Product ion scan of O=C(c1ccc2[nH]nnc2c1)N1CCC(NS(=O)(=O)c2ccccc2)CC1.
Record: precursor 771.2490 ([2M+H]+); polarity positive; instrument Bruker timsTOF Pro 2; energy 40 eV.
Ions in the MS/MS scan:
productMz: [146.032, 146.037, 229.109, 386.128]
rel: [3, 14, 4, 100]
ion: [null, null, "C12H13N4O+", "C18H20N5O3S+"]
CCS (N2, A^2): 260.1
